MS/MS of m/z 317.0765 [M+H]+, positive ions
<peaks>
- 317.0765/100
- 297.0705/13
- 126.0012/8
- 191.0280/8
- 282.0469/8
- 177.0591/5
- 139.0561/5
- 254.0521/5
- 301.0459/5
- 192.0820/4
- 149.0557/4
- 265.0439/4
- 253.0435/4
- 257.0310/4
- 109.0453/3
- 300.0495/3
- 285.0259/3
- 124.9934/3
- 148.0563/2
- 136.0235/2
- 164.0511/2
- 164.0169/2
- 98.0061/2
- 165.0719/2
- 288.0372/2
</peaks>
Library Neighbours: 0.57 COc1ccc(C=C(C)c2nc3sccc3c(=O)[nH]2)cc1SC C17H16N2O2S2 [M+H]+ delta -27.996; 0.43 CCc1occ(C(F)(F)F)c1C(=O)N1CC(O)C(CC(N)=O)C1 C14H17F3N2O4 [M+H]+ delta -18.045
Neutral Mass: 316.0682
Candidate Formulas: C15H12N2O6 (-1.0 ppm), C16H13FN2O2S (+3.3 ppm), C12H13FN2O7 (-4.6 ppm), C12H22Cl2O3S (+8.1 ppm); 76 CHNOPSFCl formulas within 10 ppm
Formula: C16H13FN2O2S
Neutral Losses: FH (hydrogen fluoride) to 297.0705
Groups: methoxy; benzene ring; thiophene; pyrimidine; aryl fluoride
Smiles: COc1cccc(C=C(C)c2nc3sccc3c(=O)[nH]2)c1F
Instrument: Bruker timsTOF Pro 2
Collision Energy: stepped 20/40/60 eV
Ccs: 176.1
